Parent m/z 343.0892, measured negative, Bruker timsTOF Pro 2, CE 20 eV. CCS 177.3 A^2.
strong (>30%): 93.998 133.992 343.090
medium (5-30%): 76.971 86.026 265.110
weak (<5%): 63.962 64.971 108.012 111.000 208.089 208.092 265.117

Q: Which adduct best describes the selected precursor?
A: [M-H]-
Q: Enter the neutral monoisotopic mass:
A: 344.0961
Q: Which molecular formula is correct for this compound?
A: C15H21ClN2O3S
Q: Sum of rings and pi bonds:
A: 6
Q: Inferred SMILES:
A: CNS(=O)(=O)CC(=O)N(Cc1ccccc1Cl)C1CCCC1
Q: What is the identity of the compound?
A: N-[(2-chlorophenyl)methyl]-N-cyclopentyl-2-(methylsulfamoyl)acetamide
